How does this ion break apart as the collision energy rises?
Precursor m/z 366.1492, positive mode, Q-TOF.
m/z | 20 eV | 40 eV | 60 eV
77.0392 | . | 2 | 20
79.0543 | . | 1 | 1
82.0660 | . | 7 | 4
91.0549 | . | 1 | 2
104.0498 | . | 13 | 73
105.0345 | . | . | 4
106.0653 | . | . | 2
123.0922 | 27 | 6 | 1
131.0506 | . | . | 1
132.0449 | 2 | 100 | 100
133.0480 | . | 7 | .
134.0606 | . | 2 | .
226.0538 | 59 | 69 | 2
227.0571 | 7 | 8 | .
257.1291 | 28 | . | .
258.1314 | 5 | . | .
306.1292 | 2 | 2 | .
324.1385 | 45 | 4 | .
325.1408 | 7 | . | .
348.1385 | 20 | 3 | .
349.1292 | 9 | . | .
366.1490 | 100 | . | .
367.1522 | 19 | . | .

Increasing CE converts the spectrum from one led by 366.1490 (C17H24N3O4S+) to one led by 132.0449 (C8H6NO+).
Name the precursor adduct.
[M+H]+
Deduce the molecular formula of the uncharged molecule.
C17H23N3O4S
Putative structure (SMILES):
CCS(=O)(=O)NCc1ccc(C(=O)N2C3CCC2CC(=O)NC3)cc1
State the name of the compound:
N-[(4-{4-oxo-3,9-diazabicyclo[4.2.1]nonane-9-carbonyl}phenyl)methyl]ethane-1-sulfonamide
